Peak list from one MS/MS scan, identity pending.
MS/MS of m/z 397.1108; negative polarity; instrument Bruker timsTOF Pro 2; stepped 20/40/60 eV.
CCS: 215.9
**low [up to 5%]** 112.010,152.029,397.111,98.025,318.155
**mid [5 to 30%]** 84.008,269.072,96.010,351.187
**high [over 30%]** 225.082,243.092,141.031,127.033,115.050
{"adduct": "[M-H]-", "fragments": "243.092 C9H15N4O2S-; 225.082 C9H13N4OS-; 141.031 C5H5N2O3-; 127.033 C5H7N2S-; 115.050 C4H7N2O2-", "formula": "C15H22N6O3S2", "smiles": "N(C(=O)NCC(O)CNC(=O)Nc1nc(C)c(C)s1)c1nc(C)c(C)s1"}
